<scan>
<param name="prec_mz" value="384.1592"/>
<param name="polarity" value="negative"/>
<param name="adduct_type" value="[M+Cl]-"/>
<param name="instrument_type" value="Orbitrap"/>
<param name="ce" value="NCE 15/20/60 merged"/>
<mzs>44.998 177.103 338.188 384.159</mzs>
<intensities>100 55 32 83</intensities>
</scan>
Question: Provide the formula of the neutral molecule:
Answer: C20H23N5O
Question: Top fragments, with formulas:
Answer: 177.103 C10H13N2O-
Question: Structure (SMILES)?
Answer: Cn1nc(-c2cccnc2)cc1CNC(=O)NCCCc1ccccc1
